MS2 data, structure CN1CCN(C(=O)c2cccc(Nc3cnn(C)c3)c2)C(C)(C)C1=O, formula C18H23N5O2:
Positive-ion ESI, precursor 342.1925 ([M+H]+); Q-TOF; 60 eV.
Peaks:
**DOMINANT (above 30% of base peak)** 104.050 [C7H6N+], 145.077 [C9H9N2+], 155.061 [C10H7N2+], 157.064 [C11H9O+], 171.080 [C12H11O+], 172.088 [C10H10N3+]
**INTERMEDIATE (5-30%)** 77.039 [C6H5+], 91.055, 116.050 [C8H6N+], 117.057 [C8H7N+], 118.065 [C8H8N+], 128.050 [C9H6N+], 129.045 [C8H5N2+], 129.057 [C9H7N+], 130.055, 131.061 [C8H7N2+], 143.074 [C10H9N+], 200.082 [C11H10N3O+], 257.140 [C14H17N4O+]
CCS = 184.6
